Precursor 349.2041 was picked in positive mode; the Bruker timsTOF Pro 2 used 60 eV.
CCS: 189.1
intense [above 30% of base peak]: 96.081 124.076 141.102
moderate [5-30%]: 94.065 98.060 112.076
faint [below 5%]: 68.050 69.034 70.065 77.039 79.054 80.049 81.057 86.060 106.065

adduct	[M+H]+
precursor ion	C18H26FN4O2+
diagnostic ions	70.065 = pyrrolinium (proline/pyrrolidine immonium)
formula	C18H25FN4O2
rdbe	8
groups	amide, tertiary amine, aniline nitrogen, benzene ring, piperazine, pyrrolidine, aryl fluoride
smiles	CC(C(=O)N1CCN(c2ccc(F)cc2)CC1)N1CCC(C(N)=O)C1
